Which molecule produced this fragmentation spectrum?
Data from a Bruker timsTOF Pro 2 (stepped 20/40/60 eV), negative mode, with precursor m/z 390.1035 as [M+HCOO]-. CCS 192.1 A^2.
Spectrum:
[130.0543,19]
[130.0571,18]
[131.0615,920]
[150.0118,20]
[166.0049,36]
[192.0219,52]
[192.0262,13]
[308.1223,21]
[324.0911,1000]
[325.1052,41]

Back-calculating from [M+HCOO]-, 390.1035 - 44.9982 yields a neutral mass of 345.1053 Da.
Of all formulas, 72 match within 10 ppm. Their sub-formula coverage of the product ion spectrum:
C18H17ClFN3O +2.5 ppm, 98%
C11H19N7O2S2 +3.3 ppm, 100%
C10H16ClN9O3 -3.4 ppm, 100%
Candidates C18H17ClFN3O and C11H19N7O2S2 explain the spectrum equally; C18H17ClFN3O is correct (+2.5 ppm, RDBE 11).
Main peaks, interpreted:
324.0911 C18H15ClN3O-, loss of CH3FO2
192.0219 C10H7ClNO-, loss of C9H11FN2O2
131.0615 C8H7N2-, loss of C11H11ClFNO3
The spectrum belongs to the C18H17ClFN3O compound Cc1nc2ccccc2n1CCNC(=O)Cc1c(F)cccc1Cl.
